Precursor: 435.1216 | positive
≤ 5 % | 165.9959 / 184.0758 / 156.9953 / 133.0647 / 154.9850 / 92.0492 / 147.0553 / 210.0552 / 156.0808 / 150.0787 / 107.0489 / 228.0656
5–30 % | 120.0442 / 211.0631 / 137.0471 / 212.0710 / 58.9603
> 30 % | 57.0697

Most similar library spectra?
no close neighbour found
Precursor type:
[M+H]+
Calc. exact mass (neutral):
434.1148
Assigned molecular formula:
C20H22N2O7S
Q: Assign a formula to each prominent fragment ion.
165.9959 C7H4NO2S+, 120.0442 C7H6NO+, 57.0697 C4H9+
Molecule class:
Benzene and substituted derivatives / Benzoic acids and derivatives
2D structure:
CC(C)(C)C(=O)Oc1ccc(S(=O)(=O)Nc2ccccc2C(=O)NCC(=O)O)cc1
Give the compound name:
Sivelestat
MS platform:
Orbitrap ID-X
Energy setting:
NCE 60
